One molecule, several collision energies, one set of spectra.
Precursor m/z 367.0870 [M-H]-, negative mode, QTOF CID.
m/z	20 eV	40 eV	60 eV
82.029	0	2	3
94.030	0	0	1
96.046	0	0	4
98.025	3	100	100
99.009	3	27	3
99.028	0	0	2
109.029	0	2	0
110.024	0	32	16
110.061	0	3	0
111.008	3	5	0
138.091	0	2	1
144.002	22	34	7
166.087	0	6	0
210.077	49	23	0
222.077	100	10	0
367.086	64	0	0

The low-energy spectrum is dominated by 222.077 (C11H12NO4-), the high-energy spectrum by 98.025 (C4H4NO2-).
formula: C17H18ClFN2O4
smiles: O=C(O)CC1CC(NC(=O)C2CC(=O)N(c3ccc(Cl)c(F)c3)C2)C1
name: 2-{3-[1-(4-chloro-3-fluorophenyl)-5-oxopyrrolidine-3-amido]cyclobutyl}acetic acid
